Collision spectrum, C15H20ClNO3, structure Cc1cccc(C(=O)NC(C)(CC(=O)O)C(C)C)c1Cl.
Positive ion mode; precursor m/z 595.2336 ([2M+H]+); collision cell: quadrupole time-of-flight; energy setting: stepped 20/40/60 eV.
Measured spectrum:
83.0872[0.03]
111.0806[0.12]
153.0116[0.29]
170.0369[0.38]
238.0994[0.03]
280.1105[0.20]
298.1209[1.00]
CCS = 230.5
